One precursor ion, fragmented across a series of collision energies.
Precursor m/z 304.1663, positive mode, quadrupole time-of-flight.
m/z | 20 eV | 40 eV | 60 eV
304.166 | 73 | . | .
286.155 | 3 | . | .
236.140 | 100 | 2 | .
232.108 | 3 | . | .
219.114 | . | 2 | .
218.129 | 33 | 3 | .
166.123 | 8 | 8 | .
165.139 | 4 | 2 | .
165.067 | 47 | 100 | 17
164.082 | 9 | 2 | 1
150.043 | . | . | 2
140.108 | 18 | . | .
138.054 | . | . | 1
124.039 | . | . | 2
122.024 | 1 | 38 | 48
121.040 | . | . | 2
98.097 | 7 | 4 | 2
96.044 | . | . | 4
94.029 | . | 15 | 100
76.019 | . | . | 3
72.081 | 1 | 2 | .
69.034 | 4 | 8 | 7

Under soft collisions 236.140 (C12H18N3O2+) leads; under hard collisions 94.029 (C5H4NO+) leads.
Question: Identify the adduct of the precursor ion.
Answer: [M+H]+
Question: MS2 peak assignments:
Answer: 236.140 C12H18N3O2+; 218.129 C12H16N3O+; 165.067 C8H9N2O2+; 140.108 C8H14NO+; 122.024 C6H4NO2+; 94.029 C5H4NO+
Question: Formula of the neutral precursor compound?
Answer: C16H21N3O3
Question: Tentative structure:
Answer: CC1(C)CN(C(=O)C2CC2)CCN1C(=O)c1cncc(O)c1
